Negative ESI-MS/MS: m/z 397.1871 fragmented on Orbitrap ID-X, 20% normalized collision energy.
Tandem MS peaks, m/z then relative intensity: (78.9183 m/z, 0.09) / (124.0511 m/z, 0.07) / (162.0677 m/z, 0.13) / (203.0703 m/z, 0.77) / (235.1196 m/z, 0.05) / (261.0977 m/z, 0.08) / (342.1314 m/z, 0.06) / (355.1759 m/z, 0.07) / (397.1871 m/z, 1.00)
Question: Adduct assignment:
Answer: [M-H]-
Question: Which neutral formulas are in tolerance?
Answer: C17H30F3N2O3P (-0.6 ppm), C14H28F6N4S (+1.2 ppm), C21H34O3S2 (-1.4 ppm), C21H26N4O4 (-2.6 ppm), C14H32ClN6O3P (-4.6 ppm); 46 CHNOPSFCl formulas within 5 ppm
Question: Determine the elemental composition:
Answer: C21H26N4O4
Question: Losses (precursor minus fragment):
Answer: C2H2O (ketene) to 355.1759
Question: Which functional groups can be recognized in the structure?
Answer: amide, benzene ring, pyrrolidine, pyrazole
Question: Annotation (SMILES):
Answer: CC(=O)Nc1cnn(C2CCN(C(=O)COc3cccc4c3OC(C)(C)C4)C2)c1
